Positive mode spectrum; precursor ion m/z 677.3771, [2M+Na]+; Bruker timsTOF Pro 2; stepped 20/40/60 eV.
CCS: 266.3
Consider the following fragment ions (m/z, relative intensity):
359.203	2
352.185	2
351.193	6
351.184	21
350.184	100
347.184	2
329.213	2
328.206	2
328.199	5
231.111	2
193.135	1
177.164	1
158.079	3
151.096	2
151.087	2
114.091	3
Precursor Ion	C38H50N6NaO4+
Fragments	350.184 C19H25N3NaO2+, 114.091 C6H12NO+
Formula	C19H25N3O2
Rdbe	9
Smiles	c1cc2c(ccn2CCCN)cc1C(=O)N1CCOCC12CCC2
